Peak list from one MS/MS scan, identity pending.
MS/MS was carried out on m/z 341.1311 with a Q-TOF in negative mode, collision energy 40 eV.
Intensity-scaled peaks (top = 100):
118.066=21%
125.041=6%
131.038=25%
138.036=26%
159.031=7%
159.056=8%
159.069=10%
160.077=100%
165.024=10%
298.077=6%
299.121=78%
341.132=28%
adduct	[M-H]-
neutral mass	342.1380
precursor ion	C19H18FN2O3-
fragments	299.121 C17H16FN2O2-; 165.024 C8H4FNO2-; 160.077 C10H10NO-; 138.036 C7H5FNO-; 118.066 C8H8N-
formula	C19H19FN2O3
rdbe	11
groups	amide, lactam, methoxy, benzene ring, aryl fluoride
smiles	COc1cc(F)cc(CNC(=O)c2ccc3c(c2)CCCC(=O)N3)c1
name	N-[(3-fluoro-5-methoxyphenyl)methyl]-2-oxo-2,3,4,5-tetrahydro-1H-1-benzazepine-7-carboxamide
